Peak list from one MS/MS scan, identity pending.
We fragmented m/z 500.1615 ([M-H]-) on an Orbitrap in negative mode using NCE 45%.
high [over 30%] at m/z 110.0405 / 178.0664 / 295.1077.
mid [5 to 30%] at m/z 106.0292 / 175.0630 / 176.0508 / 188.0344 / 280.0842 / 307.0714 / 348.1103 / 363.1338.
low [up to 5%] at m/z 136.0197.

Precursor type [M-H]-; M(neutral) = 500.1615 + 1.0073 = 501.1688 Da.
Formula: C28H24FN3O5, -2.4 ppm, RDBE 18 (one of 179 candidates at 5 ppm).
Major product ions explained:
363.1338 C21H19N2O4-, loss of C7H4FNO
307.0714 C17H11N2O4-, loss of C11H12FNO
295.1077 C17H15N2O3-, loss of C11H8FNO2
280.0842 C16H12N2O3-, loss of C12H11FNO2
188.0344 C10H6NO3-, loss of C18H17FN2O2
110.0405 C6H5FN-, loss of C22H18N2O5
106.0292 C6H4NO-, loss of C22H19FN2O4
Substructures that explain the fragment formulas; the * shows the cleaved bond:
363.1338 *C1(C(=O)Nc2ccc(Oc3ccnc4cc(OC)c(OC)cc34)cc2)CC1
295.1077 *Nc1ccc(Oc2ccnc3cc(OC)c(OC)cc23)cc1
110.0405 *Nc1ccc(F)cc1
106.0292 *Nc1ccc(O*)cc1
This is Cabozantinib (C28H24FN3O5): O=C(Nc1ccc(F)cc1)C1(C(=O)Nc2ccc(Oc3ccnc4cc(OC)c(OC)cc34)cc2)CC1
